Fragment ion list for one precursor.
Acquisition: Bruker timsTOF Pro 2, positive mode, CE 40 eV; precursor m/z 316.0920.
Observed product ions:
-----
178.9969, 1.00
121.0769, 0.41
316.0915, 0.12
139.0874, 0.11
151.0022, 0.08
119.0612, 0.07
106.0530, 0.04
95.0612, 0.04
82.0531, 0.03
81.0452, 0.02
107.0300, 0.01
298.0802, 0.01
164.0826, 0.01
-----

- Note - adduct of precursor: [M+H]+
- Which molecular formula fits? C16H14FN3OS
- Structural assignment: O=C(NC1CCc2nccn2C1)c1cc2c(F)cccc2s1
